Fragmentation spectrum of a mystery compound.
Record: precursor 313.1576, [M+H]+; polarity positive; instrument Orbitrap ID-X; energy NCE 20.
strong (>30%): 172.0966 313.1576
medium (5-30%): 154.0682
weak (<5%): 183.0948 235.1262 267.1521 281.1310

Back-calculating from [M+H]+, 313.1576 - 1.0073 yields a neutral mass of 312.1503 Da.
Formula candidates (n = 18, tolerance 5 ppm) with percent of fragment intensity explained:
C13H26F2N2S2 -0.7 ppm, 81%
C15H24N2O3S -1.4 ppm, 100%
C9H25N6O2PS +1.9 ppm, 15%
C12H22F2N2O5 +2.1 ppm, 81%
C8H21FN8O2S +3.5 ppm, 13%
The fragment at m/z 267.1521 argues against C13H26F2N2S2, since only C15H24N2O3S gives a fit, namely C14H23N2OS+.
Record: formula C15H24N2O3S; mass accuracy -1.4 ppm; RDBE 5; chosen by fragment support.
Identify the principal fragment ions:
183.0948 C9H15N2S+, loss of C6H10O3
172.0966 C8H14NO3+, loss of C7H11NS
154.0682 C8H12NS+, loss of C7H13NO3
These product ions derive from COC1(C(=O)O)CCN(Cc2nc(C(C)(C)C)cs2)CC1, molecular formula C15H24N2O3S.
